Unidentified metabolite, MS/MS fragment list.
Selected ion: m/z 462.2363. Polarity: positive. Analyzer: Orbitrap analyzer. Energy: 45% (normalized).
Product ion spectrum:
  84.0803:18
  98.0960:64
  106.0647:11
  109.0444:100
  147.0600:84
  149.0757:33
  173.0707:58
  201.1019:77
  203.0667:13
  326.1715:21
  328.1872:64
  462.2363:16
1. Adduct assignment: [M+H]+
2. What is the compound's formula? C28H29F2N3O
3. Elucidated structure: O=c1[nH]c2ccccc2n1C1CCN(CCCC(c2ccc(F)cc2)c2ccc(F)cc2)CC1
4. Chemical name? pimozide
